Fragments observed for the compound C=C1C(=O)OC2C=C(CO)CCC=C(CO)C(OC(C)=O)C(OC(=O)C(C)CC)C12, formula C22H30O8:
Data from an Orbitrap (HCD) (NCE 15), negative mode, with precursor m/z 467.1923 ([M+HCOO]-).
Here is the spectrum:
44.9981|0.56 CHO2-;59.0138|0.09 C2H3O2-;89.0245|0.06;101.0609|0.73 C5H9O2-;227.0708|0.09;229.0864|1.00 C14H13O3-;231.1024|0.06 C14H15O3-;259.0965|0.95 C15H15O4-
